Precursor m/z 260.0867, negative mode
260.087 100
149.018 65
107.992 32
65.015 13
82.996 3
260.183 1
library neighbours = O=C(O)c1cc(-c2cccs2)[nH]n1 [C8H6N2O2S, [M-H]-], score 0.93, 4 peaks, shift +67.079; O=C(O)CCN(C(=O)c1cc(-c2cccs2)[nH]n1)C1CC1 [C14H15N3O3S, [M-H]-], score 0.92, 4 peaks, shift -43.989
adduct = [M-H]-
formula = C13H15N3OS
rdbe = 8
smiles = CC(NC(=O)c1cc(-c2cccs2)n[nH]1)C1CC1
instrument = Bruker timsTOF Pro 2
collision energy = stepped 20/40/60 eV
ccs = 167.2
